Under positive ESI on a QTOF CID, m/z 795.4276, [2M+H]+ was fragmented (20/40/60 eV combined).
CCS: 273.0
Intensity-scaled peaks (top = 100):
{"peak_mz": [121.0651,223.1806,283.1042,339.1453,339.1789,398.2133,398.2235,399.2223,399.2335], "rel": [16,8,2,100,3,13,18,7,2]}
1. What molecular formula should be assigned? C21H27N5O3
2. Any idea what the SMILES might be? O(C)c1c(C(=O)N(CCN(C)C)Cc2cccc(OC)c2)cnc2c1cnn2C
